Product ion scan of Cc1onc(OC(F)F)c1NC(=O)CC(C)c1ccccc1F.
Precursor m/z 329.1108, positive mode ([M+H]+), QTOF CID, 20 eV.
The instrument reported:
#m/z (Th)	Abundance	assignment
103.055	2
109.045	3	C7H6F+
123.061	100
125.035	9	C5H5N2O2+
137.077	5	C9H10F+
139.051	5
145.041	4	C5H6FN2O2+
165.071	5	C10H10FO+
213.068	2	C9H10FN2O3+
309.105	65	C15H15F2N2O3+
329.111	11	C15H16F3N2O3+
